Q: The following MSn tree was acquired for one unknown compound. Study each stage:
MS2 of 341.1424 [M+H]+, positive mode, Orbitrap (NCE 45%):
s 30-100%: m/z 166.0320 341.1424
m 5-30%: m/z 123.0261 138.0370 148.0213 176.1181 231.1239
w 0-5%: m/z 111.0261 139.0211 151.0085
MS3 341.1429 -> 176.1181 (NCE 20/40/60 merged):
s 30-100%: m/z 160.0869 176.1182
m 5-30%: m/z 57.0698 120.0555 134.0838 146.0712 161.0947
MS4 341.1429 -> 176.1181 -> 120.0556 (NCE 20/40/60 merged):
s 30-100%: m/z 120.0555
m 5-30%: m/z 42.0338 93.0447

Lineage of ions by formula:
C18H21N4OS+ -(C8H7NOS)-> C10H14N3+ -(C4H8)-> C6H6N3+
Formula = C18H20N4OS
Name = 2-tert-butyl-6-{4H,5H,6H,7H-thieno[3,2-c]pyridine-5-carbonyl}imidazo[1,2-b]pyridazine
Smiles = CC(C)(C)c1cn2nc(C(=O)N3CCc4sccc4C3)ccc2n1
